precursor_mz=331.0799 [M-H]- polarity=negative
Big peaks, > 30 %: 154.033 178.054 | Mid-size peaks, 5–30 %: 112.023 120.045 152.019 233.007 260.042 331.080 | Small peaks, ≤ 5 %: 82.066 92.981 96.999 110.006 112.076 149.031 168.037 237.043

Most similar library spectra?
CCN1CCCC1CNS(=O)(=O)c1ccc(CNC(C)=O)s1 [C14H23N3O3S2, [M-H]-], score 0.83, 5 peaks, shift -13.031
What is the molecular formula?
C13H20N2O4S2
Resolved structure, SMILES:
CC(=O)NCc1ccc(S(=O)(=O)NC(C)C2CCCO2)s1
Instrument:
Bruker timsTOF Pro 2
Energy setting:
40 eV
Collision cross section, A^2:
179.7
